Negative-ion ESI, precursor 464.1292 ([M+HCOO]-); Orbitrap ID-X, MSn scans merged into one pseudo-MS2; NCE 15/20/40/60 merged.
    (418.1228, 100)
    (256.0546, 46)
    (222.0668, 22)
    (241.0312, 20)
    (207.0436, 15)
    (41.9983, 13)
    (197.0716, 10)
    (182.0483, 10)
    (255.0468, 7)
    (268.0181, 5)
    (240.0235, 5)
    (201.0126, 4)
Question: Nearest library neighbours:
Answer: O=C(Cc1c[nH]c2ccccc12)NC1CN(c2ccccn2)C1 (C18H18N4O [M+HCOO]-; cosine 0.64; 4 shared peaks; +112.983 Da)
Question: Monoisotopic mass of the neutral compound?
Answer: 419.1304
Question: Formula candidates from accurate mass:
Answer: C15H23ClFN7O2S (+0.8 ppm), C23H21N3O3S (+1.5 ppm), C22H23ClFNO4 (+2.5 ppm); 92 CHNOPSFCl formulas within 5 ppm
Question: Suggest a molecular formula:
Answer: C23H21N3O3S
Question: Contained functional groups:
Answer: amide, lactam, methoxy, benzene ring, pyridine
Question: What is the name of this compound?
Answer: 3-(3-methoxyphenyl)-N-(6-methyl-5-oxo-5,6-dihydropyrido[2,3-b][1,5]benzothiazepin-9-yl)propanamide
Question: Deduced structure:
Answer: n1cccc2c1Sc1cc(NC(=O)CCc3cccc(OC)c3)ccc1N(C)C2=O
